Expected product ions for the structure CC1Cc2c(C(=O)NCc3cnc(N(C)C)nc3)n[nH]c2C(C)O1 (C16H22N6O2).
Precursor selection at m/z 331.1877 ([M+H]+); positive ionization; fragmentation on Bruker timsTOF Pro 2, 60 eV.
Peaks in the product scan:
80.051 (59), 81.046 (55, C4H5N2+), 83.062 (46, C4H7N2+), 95.061 (169, C5H7N2+), 107.062 (204, C6H7N2+), 109.077 (354, C6H9N2+), 119.061 (151, C7H7N2+), 121.064 (99), 122.072 (327, C6H8N3+), 124.088 (155, C6H10N3+), 135.056 (348, C7H7N2O+), 136.088 (999, C7H10N3+), 151.099 (68, C7H11N4+), 153.114 (194, C7H13N4+), 177.078 (65, C8H9N4O+), 179.091 (304)
CCS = 189.6
